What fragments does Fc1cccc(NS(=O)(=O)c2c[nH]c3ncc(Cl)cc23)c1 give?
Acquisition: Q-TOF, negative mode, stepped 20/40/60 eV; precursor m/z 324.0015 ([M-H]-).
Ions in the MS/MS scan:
115.030 6 C7H3N2-
150.000 29
151.007 100 C7H4ClN2-
165.994 5
213.961 10 C7H3ClN2O2S-
260.040 2
324.002 51 C13H8ClFN3O2S-
